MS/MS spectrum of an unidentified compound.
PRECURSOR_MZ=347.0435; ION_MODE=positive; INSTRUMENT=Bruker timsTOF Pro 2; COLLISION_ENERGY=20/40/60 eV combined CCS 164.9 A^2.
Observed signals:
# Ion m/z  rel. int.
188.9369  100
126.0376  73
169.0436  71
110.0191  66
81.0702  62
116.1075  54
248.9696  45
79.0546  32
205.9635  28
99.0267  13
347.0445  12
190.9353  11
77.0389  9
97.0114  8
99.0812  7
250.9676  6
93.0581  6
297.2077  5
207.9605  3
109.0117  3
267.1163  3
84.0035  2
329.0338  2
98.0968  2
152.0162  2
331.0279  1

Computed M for [M+H]+: 347.0435 - 1.0073 = 346.0362
Allowing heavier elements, C13H19BrN2O2S fits at +3.4 ppm (RDBE 5).
Main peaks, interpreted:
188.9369 C6H6BrS+, loss of C7H14N2O2
169.0436 C7H9N2OS+, loss of C6H11BrO
126.0376 C6H8NS+, loss of C7H12BrNO2
110.0191 C6H6S+, loss of C7H14BrN2O2
81.0702 C6H9+, loss of C7H11BrN2O2S
Product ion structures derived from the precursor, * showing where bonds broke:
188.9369 *CCc1ccc(Br)s1
169.0436 *NC(=O)NCCc1ccc(*)s1
126.0376 *NCCc1ccc(*)s1
110.0191 *CCc1ccc(*)s1
Structure: O=C(NCCc1ccc(Br)s1)NC1(CCO)CCC1 (C13H19BrN2O2S).
